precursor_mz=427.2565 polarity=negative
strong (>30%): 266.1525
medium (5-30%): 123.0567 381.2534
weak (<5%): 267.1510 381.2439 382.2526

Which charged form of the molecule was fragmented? [M+HCOO]-. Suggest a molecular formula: C19H34N4O4. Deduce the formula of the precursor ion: C20H35N4O6-. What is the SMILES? COC1CCN(C(=O)NCC2(NC(=O)N3CCC(OC)CC3)CCC2)CC1. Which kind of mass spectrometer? Bruker timsTOF Pro 2. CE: 40 eV. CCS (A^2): 208.4.
